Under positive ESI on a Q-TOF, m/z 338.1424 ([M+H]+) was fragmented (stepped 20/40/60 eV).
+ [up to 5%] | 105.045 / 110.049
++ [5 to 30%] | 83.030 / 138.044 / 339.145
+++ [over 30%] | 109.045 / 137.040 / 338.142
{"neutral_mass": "337.1339", "fragments": "137.040 C8H6FO+; 109.045 C7H6F+", "formula": "C18H16FN5O", "smiles": "Cc1cc(C(=O)N2CCn3c(nnc3-c3cccnc3)C2)ccc1F"}
